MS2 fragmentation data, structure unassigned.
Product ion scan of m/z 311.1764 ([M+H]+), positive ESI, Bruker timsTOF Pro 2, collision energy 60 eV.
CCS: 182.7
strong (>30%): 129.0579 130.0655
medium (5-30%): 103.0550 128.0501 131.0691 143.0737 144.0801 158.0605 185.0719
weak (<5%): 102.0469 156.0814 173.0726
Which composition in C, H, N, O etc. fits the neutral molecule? C19H22N2O2. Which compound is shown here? 4-(isoquinoline-6-carbonyl)-1-oxa-4-azaspiro[5.5]undecane. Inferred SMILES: O=C(c1ccc2cnccc2c1)N1CCOC2(CCCCC2)C1.
